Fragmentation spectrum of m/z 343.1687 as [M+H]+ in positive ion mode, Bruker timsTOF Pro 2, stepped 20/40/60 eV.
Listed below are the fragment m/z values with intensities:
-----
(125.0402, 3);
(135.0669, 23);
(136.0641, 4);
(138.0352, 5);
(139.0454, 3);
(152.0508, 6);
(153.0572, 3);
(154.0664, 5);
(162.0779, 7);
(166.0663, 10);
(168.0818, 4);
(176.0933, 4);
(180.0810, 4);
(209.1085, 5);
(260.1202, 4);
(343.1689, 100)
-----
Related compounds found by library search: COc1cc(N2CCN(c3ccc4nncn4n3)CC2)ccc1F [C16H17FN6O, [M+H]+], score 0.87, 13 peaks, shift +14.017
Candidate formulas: C14H28FO6P (+2.0 ppm), C11H27ClN6O2S (+2.8 ppm), C17H19FN6O (+2.9 ppm), C10H27N6O3PS (+3.3 ppm), C17H22N6S (-3.6 ppm); 54 CHNOPSFCl formulas within 10 ppm
MolecularFormula: C17H19FN6O
Report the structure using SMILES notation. COc1cc(N2CCN(c3ccc4nnc(C)n4n3)CC2)ccc1F
